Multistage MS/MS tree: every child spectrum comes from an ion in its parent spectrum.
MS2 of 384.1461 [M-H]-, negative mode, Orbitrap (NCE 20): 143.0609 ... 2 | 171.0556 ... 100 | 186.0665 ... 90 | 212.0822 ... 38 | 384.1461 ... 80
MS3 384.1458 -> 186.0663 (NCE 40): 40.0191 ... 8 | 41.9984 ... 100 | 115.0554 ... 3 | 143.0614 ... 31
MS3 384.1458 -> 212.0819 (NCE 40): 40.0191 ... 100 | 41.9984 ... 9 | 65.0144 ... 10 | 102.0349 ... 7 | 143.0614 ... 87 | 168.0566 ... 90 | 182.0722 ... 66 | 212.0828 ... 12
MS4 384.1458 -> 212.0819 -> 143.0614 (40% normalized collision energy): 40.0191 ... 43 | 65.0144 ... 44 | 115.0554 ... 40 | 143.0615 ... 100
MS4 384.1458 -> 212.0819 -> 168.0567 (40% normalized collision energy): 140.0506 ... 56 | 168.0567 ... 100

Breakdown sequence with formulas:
C22H18N5O2- -(C12H10N2O)-> C10H8N3O-
C22H18N5O2- -(C10H8N2O)-> C12H10N3O- -(C3H3NO)-> C9H7N2-
C22H18N5O2- -(C10H8N2O)-> C12H10N3O- -(C2H4O)-> C10H6N3-
1. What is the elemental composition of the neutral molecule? C22H19N5O2
2. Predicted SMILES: O=C(NCCn1nc(-c2ccccc2)ccc1=O)c1cc(-c2ccccc2)n[nH]1
